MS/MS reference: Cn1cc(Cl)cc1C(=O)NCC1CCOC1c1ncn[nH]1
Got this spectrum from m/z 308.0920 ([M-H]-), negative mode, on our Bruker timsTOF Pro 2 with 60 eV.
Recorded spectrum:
Mass:
80.0518,81.0338,96.0203,107.0495,108.0575,114.0105,120.0556,120.0615
rel_int:
2.5,2.4,7.4,4.7,100.0,8.3,3.4,4.6
assignment:
C5H6N-,C5H5O-,C3H2N3O-,-,C5H6N3-,C5H5ClN-,C6H6N3-,-
